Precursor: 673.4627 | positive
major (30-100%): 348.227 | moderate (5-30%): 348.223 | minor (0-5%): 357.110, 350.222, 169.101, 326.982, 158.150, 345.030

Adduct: [2M+Na]+
Formula: C17H31N3O3
Rdbe: 4
Groups: amide, urea, piperidine
Smiles: C1CC(NC(=O)NCCOC2CCCCC2C)CCN1C(C)=O
Instrument: Bruker timsTOF Pro 2
Collision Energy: 40 eV
Ccs: 257.0
